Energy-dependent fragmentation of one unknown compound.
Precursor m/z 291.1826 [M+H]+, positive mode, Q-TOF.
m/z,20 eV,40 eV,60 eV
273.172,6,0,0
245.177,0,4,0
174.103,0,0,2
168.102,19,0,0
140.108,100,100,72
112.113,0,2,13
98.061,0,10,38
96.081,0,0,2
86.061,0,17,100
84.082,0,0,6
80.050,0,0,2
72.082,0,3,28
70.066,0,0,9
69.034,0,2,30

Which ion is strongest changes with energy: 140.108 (C8H14NO+) at the low end, 86.061 (C4H8NO+) at the high end.
Peak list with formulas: 168.102 C9H14NO2+, 140.108 C8H14NO+, 112.113 C7H14N+, 98.061 C5H8NO+, 86.061 C4H8NO+, 72.082 C4H10N+, 69.034 C4H5O+. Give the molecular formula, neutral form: C15H22N4O2. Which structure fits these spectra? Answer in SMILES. C1CCN(C(C(=O)Nc2cc(C3CC3)n[nH]2)C(C)C)C1=O. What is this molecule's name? N-(3-cyclopropyl-1H-pyrazol-5-yl)-3-methyl-2-(2-oxopyrrolidin-1-yl)butanamide.
